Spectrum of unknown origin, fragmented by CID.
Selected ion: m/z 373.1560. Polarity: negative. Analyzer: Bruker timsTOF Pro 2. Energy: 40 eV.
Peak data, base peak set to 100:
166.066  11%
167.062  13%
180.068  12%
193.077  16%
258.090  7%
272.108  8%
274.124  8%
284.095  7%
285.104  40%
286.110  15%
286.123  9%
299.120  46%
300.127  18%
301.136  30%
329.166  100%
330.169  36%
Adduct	[M-H]-
Neutral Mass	374.1630
Precursor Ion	C23H21N2O3-
Fragments	329.166 C22H21N2O-; 301.136 C20H17N2O-; 299.120 C20H15N2O-; 285.104 C19H13N2O-; 193.077 C13H9N2-
Neutral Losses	CO2 (carbon dioxide) to 329.166
Formula	C23H22N2O3
Rdbe	14
Groups	carboxylic acid; methoxy; tertiary amine; benzene ring; pyridine
Smiles	CCN1CC(=Cc2cccc(OC)c2)c2nc3ccccc3c(C(=O)O)c2C1
